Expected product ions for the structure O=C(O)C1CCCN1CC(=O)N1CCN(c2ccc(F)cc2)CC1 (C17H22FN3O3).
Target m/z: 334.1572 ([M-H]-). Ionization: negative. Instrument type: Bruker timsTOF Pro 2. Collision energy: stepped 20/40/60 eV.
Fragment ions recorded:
Tall, > 30 % | 334.1566 [C17H21FN3O3-] / 154.0511 [C7H8NO3-] / 126.0556 [C6H8NO2-]
Medium, 5–30 % | 110.0591
Short, ≤ 5 % | 179.1020
CCS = 191.7
